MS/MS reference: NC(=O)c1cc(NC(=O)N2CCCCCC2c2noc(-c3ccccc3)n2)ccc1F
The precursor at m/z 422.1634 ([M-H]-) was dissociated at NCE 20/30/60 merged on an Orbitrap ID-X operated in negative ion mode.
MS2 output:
422.1655,0.14
242.1310,0.22
145.0410,1.00
120.0457,0.59
